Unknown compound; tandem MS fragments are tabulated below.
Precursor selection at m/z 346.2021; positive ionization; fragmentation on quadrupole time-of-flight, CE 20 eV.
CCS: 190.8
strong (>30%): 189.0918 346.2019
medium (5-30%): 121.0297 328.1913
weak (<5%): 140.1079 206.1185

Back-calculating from [M+H]+, 346.2021 - 1.0073 yields a neutral mass of 345.1948 Da.
The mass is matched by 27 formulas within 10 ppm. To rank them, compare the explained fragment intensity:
C20H27NO4 +2.4 ppm, 100%
C11H29FN5O4P +2.0 ppm, 96%
C10H25F2N7O4 +3.5 ppm, 96%
C18H24FN5O -4.8 ppm, 96%
Fragments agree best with C20H27NO4, which has 8 rings plus double bonds and a +2.4 ppm error.
Here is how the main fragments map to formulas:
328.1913 C20H26NO3+, loss of water (H2O)
206.1185 C12H16NO2+, loss of C8H12O2
189.0918 C12H13O2+, loss of C8H15NO2
140.1079 C8H14NO+, loss of C12H14O3
121.0297 C7H5O2+, loss of C13H23NO2
Which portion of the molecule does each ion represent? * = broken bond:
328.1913 *C1CC(NC(=O)c2cccc(OC3CCCC3)c2)C12CCOCC2
206.1185 *NC(=O)c1cccc(OC2CCCC2)c1
189.0918 *C(=O)c1cccc(OC2CCCC2)c1
140.1079 *NC1CC(*)C12CCOCC2
Verdict: c1c(OC2CCCC2)cccc1C(=O)NC1CC(O)C12CCOCC2 (formula C20H27NO4).
